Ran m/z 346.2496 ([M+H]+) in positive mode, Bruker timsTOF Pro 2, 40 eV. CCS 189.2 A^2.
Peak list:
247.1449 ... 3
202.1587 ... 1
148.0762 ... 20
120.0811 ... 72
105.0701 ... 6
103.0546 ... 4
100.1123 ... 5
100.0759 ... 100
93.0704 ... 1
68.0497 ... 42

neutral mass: 345.2416
precursor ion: C20H32N3O2+
fragments: 120.0811 C8H10N+, 100.0759 C5H10NO+, 68.0497 C4H6N+
formula: C20H31N3O2
rdbe: 7
groups: amide, methoxy, secondary amine, tertiary amine, benzene ring, piperidine, pyrrolidine
smiles: COC1CNC(C(=O)NCC(c2ccccc2)N2CCC(C)CC2)C1
